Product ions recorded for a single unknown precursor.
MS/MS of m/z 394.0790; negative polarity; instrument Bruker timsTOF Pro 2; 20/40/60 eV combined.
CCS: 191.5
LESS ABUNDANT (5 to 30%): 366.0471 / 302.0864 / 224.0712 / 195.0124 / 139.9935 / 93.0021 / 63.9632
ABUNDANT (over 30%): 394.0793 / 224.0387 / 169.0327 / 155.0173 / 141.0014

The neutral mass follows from [M-H]- as 394.0790 + 1.0073 = 395.0863 Da.
Q: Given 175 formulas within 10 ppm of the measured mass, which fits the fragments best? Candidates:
C16H15F2N5O3S -0.2 ppm, 100%
C18H21NO5S2 +0.4 ppm, 100%
C20H18N3O2PS +1.4 ppm, 100%
C17H19FN3O3PS -1.5 ppm, 100%
C18H19ClFN3O2S -2.0 ppm, 100%
Rather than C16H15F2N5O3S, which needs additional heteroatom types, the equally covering C18H21NO5S2 is selected (+0.4 ppm, RDBE 9).
Subformula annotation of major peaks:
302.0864 C16H16NO3S-, loss of C2H4O2S
224.0387 C10H10NO3S-, loss of C8H10O2S
195.0124 C9H7O3S-, loss of C9H13NO2S
169.0327 C8H9O2S-, loss of C10H11NO3S
155.0173 C7H7O2S-, loss of C11H13NO3S
141.0014 C6H5O2S-, loss of C12H15NO3S
139.9935 C6H4O2S-, loss of C12H16NO3S
93.0021 C2H5O2S-, loss of C16H15NO3S
63.9632 O2S-, loss of C18H20NO3S
Record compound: 2-(ethanesulfonyl)-N-[1-(4-methanesulfonylphenyl)ethyl]benzamide [C18H21NO5S2] N(C(=O)c1ccccc1S(=O)(=O)CC)C(C)c1ccc(S(C)(=O)=O)cc1
The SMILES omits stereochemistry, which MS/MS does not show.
